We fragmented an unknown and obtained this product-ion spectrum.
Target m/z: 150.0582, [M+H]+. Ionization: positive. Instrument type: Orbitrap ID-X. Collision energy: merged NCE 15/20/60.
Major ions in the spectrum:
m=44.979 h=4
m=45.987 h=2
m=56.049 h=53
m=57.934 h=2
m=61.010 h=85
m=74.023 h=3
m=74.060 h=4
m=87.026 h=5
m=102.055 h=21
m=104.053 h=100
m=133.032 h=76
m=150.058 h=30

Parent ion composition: C5H12NO2S+
What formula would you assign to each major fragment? 133.032 C5H9O2S+, 104.053 C4H10NS+, 61.010 C2H5S+
MolecularFormula: C5H11NO2S
Assign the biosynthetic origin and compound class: Amino acids and Peptides / Small peptides
Proposed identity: methionine
Connectivity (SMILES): CSCCC(N)C(=O)O
Name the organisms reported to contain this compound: Caenorhabditis elegans, Homo sapiens, Escherichia coli and others
